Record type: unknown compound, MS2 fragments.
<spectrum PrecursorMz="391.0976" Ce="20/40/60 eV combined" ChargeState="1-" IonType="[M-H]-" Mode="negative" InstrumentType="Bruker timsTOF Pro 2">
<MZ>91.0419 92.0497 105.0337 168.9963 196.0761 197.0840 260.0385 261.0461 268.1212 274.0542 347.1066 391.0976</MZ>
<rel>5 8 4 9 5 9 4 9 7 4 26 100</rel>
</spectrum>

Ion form [M-H]-; neutral M computed as 391.0976 + 1.0073 = 392.1049.
Mass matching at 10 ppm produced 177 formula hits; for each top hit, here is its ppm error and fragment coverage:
C11H20N8O4S2 0.0 ppm, 90%
C17H18FN4O4P -0.2 ppm, 90%
C12H19F3N2O9 +1.6 ppm, 90%
C18H20N2O6S +1.7 ppm, 100%
C10H18FN10O2PS -2.0 ppm, 100%
Equal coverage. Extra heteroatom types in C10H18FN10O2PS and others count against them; C18H20N2O6S stands (+1.7 ppm, RDBE 10).
Breaking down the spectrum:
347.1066 C17H19N2O4S-, loss of carbon dioxide (CO2)
274.0542 C14H12NO3S-, loss of C4H7NO3
168.9963 C7H5O3S-, loss of C11H14N2O3
105.0337 C7H5O-, loss of C11H14N2O5S
92.0497 C6H6N-, loss of C12H13NO6S
Hence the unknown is COc1ccc(CCNC(C)=O)cc1S(=O)(=O)Nc1cccc(C(=O)O)c1, corresponding to C18H20N2O6S.
